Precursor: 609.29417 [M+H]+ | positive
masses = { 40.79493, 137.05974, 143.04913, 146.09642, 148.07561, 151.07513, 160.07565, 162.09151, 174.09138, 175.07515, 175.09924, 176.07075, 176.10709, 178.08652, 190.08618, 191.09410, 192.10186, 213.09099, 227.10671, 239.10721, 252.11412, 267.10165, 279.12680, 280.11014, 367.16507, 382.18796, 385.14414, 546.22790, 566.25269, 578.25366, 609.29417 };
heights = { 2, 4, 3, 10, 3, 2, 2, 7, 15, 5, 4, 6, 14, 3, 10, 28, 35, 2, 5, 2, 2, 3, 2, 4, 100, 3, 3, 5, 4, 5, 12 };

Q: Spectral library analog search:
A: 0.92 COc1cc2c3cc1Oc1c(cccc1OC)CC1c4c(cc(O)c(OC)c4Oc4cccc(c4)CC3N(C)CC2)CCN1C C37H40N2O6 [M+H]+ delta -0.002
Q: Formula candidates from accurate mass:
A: C34H50Cl2O3S (+1.8 ppm), C37H40N2O6 (-2.9 ppm), C26H54Cl2N2O5S2 (+2.9 ppm), C22H38F2N10O8 (+4.4 ppm); 260 CHNOPSFCl formulas within 5 ppm
Q: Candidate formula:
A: C37H40N2O6
Q: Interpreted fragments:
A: 578.25366 C36H36NO6+, 566.25269 C35H36NO6+, 546.22790 C35H32NO5+
Q: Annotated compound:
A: Fangchinoline
Q: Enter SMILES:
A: O1c2ccc(cc2)CC2c3cc(c(OC)cc3CCN2C)Oc2c(O)c(OC)cc3c2C(Cc2ccc(OC)c1c2)N(C)CC3
Q: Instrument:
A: Orbitrap ID-X
Q: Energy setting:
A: 45% (normalized)
